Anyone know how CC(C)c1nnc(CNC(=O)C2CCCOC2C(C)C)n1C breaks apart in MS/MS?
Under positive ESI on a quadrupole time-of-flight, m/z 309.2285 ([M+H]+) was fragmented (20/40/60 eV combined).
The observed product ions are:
mz,intensity,formula
71.0491,6,C4H7O+
84.0808,6,C5H10N+
94.0653,3,C6H8N+
95.0726,2,C6H9N+
108.0809,2,C7H10N+
110.0715,4,C5H8N3+
111.0793,7,C7H11O+
126.1030,33,C6H12N3+
138.1032,58,C7H12N3+
155.1299,100,C7H15N4+
309.2289,98,C16H29N4O2+
Collision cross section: 177.5
